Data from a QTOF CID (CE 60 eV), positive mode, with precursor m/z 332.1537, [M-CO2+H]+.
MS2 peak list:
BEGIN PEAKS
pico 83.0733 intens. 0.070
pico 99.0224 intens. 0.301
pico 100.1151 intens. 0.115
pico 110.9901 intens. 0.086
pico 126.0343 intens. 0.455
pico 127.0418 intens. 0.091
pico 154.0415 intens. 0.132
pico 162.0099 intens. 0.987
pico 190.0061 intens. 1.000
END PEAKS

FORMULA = C19H22ClN3O3
FRAGMENTS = 190.0061 C10H5ClNO+, 162.0099 C9H5ClN+, 126.0343 C9H4N+
GROUPS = carboxylic acid, amide, tertiary amine, benzene ring, pyridine, aryl chloride
NAME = 2-{[1-(5-chloroquinoline-8-carbonyl)azepan-4-yl](methyl)amino}acetic acid
SMILES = CN(CC(=O)O)C1CCCN(C(=O)c2ccc(Cl)c3cccnc23)CC1
